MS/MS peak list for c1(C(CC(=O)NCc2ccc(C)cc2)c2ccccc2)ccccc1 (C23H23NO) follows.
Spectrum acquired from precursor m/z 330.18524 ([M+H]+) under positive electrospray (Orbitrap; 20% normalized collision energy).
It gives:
105.06964:999[C8H9+] 106.06493:23[C7H8N+] 167.08540:425[C13H11+] 209.09610:104[C15H13O+] 330.18521:439[C23H24NO+]
